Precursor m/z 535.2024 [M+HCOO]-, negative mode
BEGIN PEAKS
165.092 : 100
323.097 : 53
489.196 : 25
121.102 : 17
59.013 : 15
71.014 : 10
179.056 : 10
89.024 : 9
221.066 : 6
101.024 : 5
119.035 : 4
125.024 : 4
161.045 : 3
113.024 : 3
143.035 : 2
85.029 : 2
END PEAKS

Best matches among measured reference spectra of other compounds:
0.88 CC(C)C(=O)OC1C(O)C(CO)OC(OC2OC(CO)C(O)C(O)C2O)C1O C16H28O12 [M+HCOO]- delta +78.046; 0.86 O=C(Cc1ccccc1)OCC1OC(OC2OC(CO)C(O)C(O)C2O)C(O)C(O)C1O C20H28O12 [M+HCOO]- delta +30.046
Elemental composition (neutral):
C22H34O12
Fragment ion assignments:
489.196 C22H33O12-, 323.097 C12H19O10-, 179.056 C6H11O6-, 165.092 C10H13O2-, 121.102 C9H13-, 89.024 C3H5O3-, 71.014 C3H3O2-, 59.013 C2H3O2-
Annotated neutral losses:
CH2O2 (formic acid from the adduct) to 489.196
Total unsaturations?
6
So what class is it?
Carbohydrates and carbohydrate conjugates
Structural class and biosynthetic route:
Terpenoids / Monoterpenoids / Secoiridoid monoterpenoids
Putative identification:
jasminoside R
Structure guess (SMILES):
CC1=C(C(=O)OC2OC(COC3OC(CO)C(O)C(O)C3O)C(O)C(O)C2O)C(C)(C)CC=C1
Source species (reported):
Gardenia jasminoides
Instrument:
Orbitrap ID-X
Energy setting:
NCE 15/20/60 merged
